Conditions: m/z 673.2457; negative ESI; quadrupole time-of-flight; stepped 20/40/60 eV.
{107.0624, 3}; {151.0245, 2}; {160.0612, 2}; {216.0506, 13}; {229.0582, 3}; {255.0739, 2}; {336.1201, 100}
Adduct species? [2M-H]-. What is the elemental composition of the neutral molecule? C14H14F3N7. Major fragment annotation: 216.0506 C7H5F3N5-; 107.0624 C6H7N2-. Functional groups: pyrrolidine; imidazole; pyrimidine; trifluoromethyl. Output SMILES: Cc1cc(N2CCC(c3ncc[nH]3)C2)n2nc(C(F)(F)F)nc2n1.
